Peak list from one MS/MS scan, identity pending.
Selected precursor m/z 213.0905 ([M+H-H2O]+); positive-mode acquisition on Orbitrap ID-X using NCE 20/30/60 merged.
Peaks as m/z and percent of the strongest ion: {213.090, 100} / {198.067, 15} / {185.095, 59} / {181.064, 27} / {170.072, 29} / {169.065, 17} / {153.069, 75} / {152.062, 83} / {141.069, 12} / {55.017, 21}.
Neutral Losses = CO (carbon monoxide) to 185.095, CH4O (methanol) to 181.064
Formula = C14H14O3
Np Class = Shikimates and Phenylpropanoids / Styrylpyrones
Groups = lactone; methoxy; benzene ring
Smiles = COC1=CC(=O)OC(C=Cc2ccccc2)C1
Name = Kawain
Reported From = Piper methysticum, Piper majusculum, Piper peltatum, among others
